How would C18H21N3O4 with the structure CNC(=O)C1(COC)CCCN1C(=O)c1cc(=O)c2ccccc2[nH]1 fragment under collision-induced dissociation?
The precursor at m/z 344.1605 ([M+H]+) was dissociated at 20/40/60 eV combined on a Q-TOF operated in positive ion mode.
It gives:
> 30 % at m/z 144.045 [C9H6NO+] / 285.124 [C16H17N2O3+].
5–30 % at m/z 82.066 [C5H8N+] / 89.039 / 114.092 [C6H12NO+] / 116.050 [C8H6N+] / 172.040 [C10H6NO2+] / 225.103 [C14H13N2O+] / 257.129 [C15H17N2O2+] / 312.134 [C17H18N3O3+] / 313.118 [C17H17N2O4+] / 326.150 [C18H20N3O3+] / 344.160 [C18H22N3O4+].
≤ 5 % at m/z 185.072 [C11H9N2O+] / 253.098 [C15H13N2O2+] / 270.100.
CCS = 178.6
